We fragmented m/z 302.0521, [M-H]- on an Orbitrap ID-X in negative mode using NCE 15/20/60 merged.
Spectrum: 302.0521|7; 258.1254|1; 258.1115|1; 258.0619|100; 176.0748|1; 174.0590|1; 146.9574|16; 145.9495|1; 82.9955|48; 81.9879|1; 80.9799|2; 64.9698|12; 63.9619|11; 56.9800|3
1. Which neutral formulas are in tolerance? C15H14ClN3S (-1.1 ppm), C12H17NO4S2 (-1.7 ppm), C12H12ClF2N3O2 (+2.5 ppm), C8H14FNO10 (-2.6 ppm); 25 CHNOPSFCl formulas within 5 ppm
2. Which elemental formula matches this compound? C12H17NO4S2
3. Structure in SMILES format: O=S(=O)(c1csc(C(=O)O)c1)N1CCCC(C)CC1
